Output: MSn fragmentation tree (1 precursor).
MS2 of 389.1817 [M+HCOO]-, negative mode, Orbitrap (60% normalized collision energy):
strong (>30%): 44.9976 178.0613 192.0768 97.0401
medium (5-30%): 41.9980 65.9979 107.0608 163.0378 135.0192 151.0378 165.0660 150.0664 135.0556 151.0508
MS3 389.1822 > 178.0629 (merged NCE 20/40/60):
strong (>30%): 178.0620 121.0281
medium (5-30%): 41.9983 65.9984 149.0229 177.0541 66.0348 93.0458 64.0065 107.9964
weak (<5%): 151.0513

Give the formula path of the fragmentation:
C19H25N4O5- -(C11H17NO3)-> C8H8N3O2-
formula	C18H24N4O3
smiles	CCc1noc2nc(C)n(CC(=O)NCCC3=CCCCC3)c(=O)c12
